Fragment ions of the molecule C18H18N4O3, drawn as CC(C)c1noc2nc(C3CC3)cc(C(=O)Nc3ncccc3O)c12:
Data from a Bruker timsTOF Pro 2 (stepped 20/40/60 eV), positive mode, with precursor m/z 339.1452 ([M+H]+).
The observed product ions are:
{"msms": [[94.0293, 4, "C5H4NO+"], [106.0656, 2], [116.0499, 3], [131.0677, 2], [134.0604, 3], [156.0800, 2], [185.0726, 3, "C11H9N2O+"], [211.0873, 4, "C13H11N2O+"], [229.0980, 22, "C13H13N2O2+"], [321.1358, 10, "C18H17N4O2+"], [339.1458, 100, "C18H19N4O3+"]]}
CCS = 188.2
